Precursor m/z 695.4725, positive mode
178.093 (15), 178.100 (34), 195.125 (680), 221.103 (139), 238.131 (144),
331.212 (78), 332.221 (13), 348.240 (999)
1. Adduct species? [2M+H]+
2. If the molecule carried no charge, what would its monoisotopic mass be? 347.2321
3. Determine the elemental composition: C18H29N5O2
4. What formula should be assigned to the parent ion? C36H59N10O4+
5. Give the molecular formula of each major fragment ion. 348.240 C18H30N5O2+, 238.131 C10H16N5O2+, 195.125 C9H15N4O+
6. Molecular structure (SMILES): Cn1cc(C2CN(C(=O)NC3CCCC(C)(C)C3)CC2C(N)=O)cn1
7. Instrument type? Bruker timsTOF Pro 2
8. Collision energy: 40 eV
9. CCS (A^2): 281.4
